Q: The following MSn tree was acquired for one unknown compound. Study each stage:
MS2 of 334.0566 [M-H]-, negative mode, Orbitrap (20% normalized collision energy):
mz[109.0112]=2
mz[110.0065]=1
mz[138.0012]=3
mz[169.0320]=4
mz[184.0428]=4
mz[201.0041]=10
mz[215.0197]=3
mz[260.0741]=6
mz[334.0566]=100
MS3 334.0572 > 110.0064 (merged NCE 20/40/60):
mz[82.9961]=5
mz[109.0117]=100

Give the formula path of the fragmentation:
C16H16NO3S2- -(C11H12O3S)-> C5H4NS-
- What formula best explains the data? C16H17NO3S2
- Proposed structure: c1ccccc1SCC(=O)Nc1cc(C)c(C(=O)OCC)s1
